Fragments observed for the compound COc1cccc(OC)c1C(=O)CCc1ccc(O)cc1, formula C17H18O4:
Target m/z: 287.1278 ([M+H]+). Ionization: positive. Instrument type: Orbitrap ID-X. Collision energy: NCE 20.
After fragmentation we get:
Big peaks | 107.049, 181.086
Mid-size peaks | 131.049, 163.075, 269.118, 287.128
Small peaks | 193.086
